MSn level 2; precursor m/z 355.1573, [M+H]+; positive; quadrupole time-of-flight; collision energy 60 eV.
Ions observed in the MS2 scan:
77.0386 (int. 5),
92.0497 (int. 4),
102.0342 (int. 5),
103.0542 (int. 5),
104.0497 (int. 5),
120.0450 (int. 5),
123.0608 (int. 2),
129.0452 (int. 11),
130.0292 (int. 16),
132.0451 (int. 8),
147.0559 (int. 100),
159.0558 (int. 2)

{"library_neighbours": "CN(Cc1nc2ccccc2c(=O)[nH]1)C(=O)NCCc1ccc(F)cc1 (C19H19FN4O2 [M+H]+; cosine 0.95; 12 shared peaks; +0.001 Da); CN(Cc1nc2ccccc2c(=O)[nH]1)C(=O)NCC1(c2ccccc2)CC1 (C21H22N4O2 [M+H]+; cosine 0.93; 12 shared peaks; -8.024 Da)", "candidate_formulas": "C19H19FN4O2 (+2.3 ppm), C9H20F2N10OS (-2.8 ppm), C12H24F2N6S2 (+8.0 ppm), C15H15FN10 (+9.9 ppm); 69 CHNOPSFCl formulas within 10 ppm", "formula": "C19H19FN4O2", "precursor_ion": "C19H20FN4O2+", "smiles": "CN(Cc1nc2ccccc2c(=O)[nH]1)C(=O)NCCc1ccccc1F", "name": "1-[2-(2-fluorophenyl)ethyl]-3-methyl-3-[(4-oxo-3,4-dihydroquinazolin-2-yl)methyl]urea"}
